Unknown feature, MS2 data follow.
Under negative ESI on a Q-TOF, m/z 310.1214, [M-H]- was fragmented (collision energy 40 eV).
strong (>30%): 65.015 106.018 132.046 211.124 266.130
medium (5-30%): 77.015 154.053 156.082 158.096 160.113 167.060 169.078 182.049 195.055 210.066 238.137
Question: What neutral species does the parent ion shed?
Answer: CO2 (carbon dioxide) to 266.130
Question: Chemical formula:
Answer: C17H17N3O3
Question: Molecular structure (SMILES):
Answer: O=C(O)c1cnc(C(=O)N2CCCCCc3ccccc32)cn1
